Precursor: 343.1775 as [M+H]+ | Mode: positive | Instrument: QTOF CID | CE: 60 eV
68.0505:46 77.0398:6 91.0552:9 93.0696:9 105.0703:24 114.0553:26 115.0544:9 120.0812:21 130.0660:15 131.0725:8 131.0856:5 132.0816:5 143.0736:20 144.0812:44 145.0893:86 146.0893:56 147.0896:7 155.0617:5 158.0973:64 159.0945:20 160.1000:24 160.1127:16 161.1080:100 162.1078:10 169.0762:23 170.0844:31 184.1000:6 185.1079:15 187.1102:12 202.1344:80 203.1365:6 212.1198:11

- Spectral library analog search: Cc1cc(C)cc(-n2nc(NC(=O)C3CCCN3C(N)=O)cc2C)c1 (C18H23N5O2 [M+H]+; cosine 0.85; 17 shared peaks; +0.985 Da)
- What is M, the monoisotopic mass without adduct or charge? 342.1692
- Which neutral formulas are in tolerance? C18H22N4O3 (+3.0 ppm), C16H24F2N4S (+3.7 ppm), C13H20F2N8O (-7.6 ppm), C11H27FN6OS2 (+8.9 ppm); 46 CHNOPSFCl formulas within 10 ppm
- What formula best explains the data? C18H22N4O3
- Top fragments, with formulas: 202.1344 C12H16N3+; 170.0844 C11H10N2+; 68.0505 C4H6N+
- Any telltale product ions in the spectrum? 77.0398 = phenyl
- How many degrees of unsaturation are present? 10
- What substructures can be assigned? carboxylic acid, amide, secondary amine, benzene ring, pyrrolidine, pyrazole
- Top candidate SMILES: Cc1cc(C)cc(-n2nc(NC(=O)C3CCC(C(=O)O)N3)cc2C)c1
- Compound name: (2S,5R)-5-{[1-(3,5-dimethylphenyl)-5-methyl-1H-pyrazol-3-yl]carbamoyl}pyrrolidine-2-carboxylic acid
